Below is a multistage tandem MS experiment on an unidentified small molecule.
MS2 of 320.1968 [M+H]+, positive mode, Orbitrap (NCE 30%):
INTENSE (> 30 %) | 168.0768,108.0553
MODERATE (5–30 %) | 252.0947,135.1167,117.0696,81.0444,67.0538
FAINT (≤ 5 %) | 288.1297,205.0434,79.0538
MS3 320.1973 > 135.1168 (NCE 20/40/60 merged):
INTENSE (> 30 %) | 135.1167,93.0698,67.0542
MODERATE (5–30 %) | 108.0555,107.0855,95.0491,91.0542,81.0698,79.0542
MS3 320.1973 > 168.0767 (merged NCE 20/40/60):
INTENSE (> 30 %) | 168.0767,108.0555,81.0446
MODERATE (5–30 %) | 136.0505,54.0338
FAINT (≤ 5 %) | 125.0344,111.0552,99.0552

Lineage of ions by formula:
C17H26N3O3+ -(C7H11N3O3)-> C10H15+
C17H26N3O3+ -(C10H16O)-> C7H10N3O2+
Which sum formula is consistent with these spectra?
C17H25N3O3
Molecular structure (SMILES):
COC(=O)C1c2cn[nH]c2CN1C(=O)CCC1CCCCCC1
